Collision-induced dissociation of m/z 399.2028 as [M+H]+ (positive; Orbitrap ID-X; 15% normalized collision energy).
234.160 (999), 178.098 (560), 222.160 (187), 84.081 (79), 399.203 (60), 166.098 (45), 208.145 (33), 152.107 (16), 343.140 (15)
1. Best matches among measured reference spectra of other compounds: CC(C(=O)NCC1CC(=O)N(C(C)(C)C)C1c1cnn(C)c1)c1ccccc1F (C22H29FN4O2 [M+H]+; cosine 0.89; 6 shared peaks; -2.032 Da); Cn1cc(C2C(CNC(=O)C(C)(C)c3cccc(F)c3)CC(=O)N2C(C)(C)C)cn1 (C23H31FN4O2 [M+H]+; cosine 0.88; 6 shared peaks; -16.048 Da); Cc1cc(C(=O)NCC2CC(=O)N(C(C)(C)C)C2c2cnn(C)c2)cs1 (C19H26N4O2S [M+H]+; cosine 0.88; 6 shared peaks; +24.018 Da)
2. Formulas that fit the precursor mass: C21H26N4O4 (+0.3 ppm), C18H35FO4S2 (-1.4 ppm), C16H26F4N4O3 (+3.6 ppm), C11H27FN10O3S (-4.3 ppm); 44 CHNOPSFCl formulas within 5 ppm
3. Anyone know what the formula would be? C21H26N4O4
4. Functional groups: carboxylic acid, amide, lactam, benzene ring, pyrazole
5. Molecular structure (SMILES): Cn1cc(C2C(CNC(=O)c3cccc(C(=O)O)c3)CC(=O)N2C(C)(C)C)cn1
